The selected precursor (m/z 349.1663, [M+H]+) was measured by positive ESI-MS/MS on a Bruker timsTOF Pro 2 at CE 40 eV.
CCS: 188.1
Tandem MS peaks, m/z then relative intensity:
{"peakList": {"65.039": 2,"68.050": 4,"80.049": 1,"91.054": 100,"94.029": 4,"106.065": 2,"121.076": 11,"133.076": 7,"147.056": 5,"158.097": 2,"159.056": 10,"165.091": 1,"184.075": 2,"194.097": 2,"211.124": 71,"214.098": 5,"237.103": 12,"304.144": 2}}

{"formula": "C20H20N4O2", "smiles": "c1ccccc1CN(CC(N)=O)c1cccc(NC(=O)c2ccc[nH]2)c1"}
